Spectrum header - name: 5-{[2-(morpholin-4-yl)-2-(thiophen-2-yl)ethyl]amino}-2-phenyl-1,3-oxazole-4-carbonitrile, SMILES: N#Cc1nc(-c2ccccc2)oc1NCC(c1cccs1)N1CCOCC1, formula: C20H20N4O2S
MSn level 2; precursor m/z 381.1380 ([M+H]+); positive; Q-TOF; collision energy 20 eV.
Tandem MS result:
# m/z intensity ion
88.076 13 C4H10NO+
136.022 9 C7H6NS+
148.023 6 C8H6NS+
163.034 28 C8H7N2S+
191.028 100
294.071 13 C16H12N3OS+
381.138 5 C20H21N4O2S+
CCS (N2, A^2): 192.3
